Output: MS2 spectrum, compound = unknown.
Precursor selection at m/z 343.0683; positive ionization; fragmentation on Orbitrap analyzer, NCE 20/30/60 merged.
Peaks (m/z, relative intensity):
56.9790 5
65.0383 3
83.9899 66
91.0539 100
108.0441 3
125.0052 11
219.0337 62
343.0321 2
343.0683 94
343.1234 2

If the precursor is [M+H]+, then M = 343.0683 - 1.0073 = 342.0610 Da.
Candidates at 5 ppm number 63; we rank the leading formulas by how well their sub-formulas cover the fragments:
C10H13F3N4O4S +0.2 ppm, 100%
C16H14N4OS2 +0.4 ppm, 100%
C13H15FN4O2S2 -3.0 ppm, 100%
Fragment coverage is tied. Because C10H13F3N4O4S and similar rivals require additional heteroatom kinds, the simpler C16H14N4OS2 is chosen (+0.4 ppm; RDBE 12).
Top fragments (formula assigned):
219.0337 C9H7N4OS+, loss of C7H8S
91.0539 C7H7+, loss of C9H8N4OS2; benzyl/tropylium
65.0383 C5H5+, loss of C11H10N4OS2
56.9790 C2HS+, loss of C14H14N4OS
The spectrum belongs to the C16H14N4OS2 compound c1ccc(CSCc2nnc3sc(-c4ccoc4C)nn23)cc1.
